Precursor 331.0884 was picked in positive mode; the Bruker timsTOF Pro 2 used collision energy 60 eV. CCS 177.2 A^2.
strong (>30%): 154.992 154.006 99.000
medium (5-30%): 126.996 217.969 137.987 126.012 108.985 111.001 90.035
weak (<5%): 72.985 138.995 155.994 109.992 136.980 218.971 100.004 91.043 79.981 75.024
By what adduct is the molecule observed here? [M+H]+. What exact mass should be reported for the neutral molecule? 330.0805. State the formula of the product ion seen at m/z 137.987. C7H3ClO+. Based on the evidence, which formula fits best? C14H19ClN2O3S. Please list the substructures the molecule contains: amide; sulfonamide; benzene ring; aryl chloride. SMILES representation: CC(C)C1(CNC(=O)c2ccc(S(N)(=O)=O)cc2Cl)CC1.
